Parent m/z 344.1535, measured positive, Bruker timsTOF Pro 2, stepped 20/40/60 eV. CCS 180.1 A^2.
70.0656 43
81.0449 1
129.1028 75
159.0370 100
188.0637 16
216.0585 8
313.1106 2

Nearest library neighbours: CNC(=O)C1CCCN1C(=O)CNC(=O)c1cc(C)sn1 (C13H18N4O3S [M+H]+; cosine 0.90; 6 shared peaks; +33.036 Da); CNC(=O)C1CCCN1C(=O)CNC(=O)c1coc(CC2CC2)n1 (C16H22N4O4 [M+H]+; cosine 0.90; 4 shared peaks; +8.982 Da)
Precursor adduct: [M+H]+
Monoisotopic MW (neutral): 343.1456
Formulas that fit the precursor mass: C15H23FN3O3P (+0.3 ppm), C13H26FNO6S (-0.8 ppm), C14H19F2N5O3 (+1.8 ppm), C14H28ClFNO3P (-5.0 ppm), C17H26FNOS2 (+6.5 ppm); 50 CHNOPSFCl formulas within 10 ppm
Q: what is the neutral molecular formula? C14H19F2N5O3
Determine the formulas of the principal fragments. 159.0370 C6H5F2N2O+; 129.1028 C6H13N2O+; 70.0656 C4H8N+
Hydrogen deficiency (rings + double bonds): 7
Which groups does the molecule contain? amide, pyrrolidine, pyrazole
Molecular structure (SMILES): CNC(=O)C1CCCN1C(=O)CNC(=O)c1cc(C(F)F)n(C)n1
